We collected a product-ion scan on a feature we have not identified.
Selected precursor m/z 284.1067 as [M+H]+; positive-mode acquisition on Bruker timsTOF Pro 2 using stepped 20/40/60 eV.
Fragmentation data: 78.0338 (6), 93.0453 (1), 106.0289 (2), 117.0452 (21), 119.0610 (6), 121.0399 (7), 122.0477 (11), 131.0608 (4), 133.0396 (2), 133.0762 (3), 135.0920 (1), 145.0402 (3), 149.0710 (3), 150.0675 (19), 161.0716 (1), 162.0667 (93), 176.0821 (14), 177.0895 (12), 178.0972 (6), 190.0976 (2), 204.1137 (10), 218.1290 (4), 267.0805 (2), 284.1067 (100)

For [M+H]+ the neutral molecule weighs 284.1067 - 1.0073 = 283.0994.
31 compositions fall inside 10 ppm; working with C12H17N3O3S (+1.3 ppm; RDBE 6).
Can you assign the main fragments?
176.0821 C9H10N3O+, loss of C3H8O2S
162.0667 C8H8N3O+, loss of C4H10O2S
150.0675 C7H8N3O+, loss of C5H10O2S
122.0477 C6H6N2O+, loss of C6H12NO2S
117.0452 C7H5N2+, loss of C5H13NO3S
Which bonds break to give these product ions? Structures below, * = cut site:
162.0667 *CN(C*)c1ccc(C(N)=O)cn1
122.0477 *c1ccc(C(N)=O)cn1
Pretty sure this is CC1CN(c2ccc(C(N)=O)cn2)CC(C)S1(=O)=O - formula checks out as C12H17N3O3S.
